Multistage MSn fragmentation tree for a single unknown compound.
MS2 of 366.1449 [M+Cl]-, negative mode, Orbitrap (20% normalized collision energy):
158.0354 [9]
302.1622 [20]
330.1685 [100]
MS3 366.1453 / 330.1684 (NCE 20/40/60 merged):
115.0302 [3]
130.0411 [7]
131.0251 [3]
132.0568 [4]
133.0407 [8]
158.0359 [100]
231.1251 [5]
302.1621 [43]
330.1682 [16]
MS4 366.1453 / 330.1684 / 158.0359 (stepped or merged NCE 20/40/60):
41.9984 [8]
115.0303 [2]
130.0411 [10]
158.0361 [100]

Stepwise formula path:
C15H21ClN7O2-, minus ClH gives C15H20N7O2-
{"formula": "C15H21N7O2", "smiles": "CC(O)CN1CCN(C(=O)Nc2ccc(-n3cnnn3)cc2)CC1"}
